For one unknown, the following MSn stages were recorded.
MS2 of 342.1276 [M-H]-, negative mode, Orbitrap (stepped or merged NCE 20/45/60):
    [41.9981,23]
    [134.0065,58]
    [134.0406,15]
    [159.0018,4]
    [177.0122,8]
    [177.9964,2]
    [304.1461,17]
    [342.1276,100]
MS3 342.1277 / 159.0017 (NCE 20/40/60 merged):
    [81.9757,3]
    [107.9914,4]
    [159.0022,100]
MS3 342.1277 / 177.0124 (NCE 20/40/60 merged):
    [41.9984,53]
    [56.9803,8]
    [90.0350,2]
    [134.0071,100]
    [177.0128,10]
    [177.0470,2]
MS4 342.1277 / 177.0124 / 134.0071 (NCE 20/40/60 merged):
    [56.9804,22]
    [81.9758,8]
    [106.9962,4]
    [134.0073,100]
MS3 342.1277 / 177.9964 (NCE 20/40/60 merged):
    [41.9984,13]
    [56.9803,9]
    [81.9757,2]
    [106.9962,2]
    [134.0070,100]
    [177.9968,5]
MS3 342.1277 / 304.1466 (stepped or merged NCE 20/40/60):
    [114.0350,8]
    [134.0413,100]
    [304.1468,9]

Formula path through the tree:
C18H20N3O2S-, minus C10H17NO2 gives C8H3N2S-
C18H20N3O2S-, minus C10H15NO gives C8H5N2OS-, minus CHNO gives C7H4NS-
{"formula": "C18H21N3O2S", "smiles": "O=C(NC1CC(=O)N(C2CCCCC2)C1)c1cnc2ccsc2c1"}
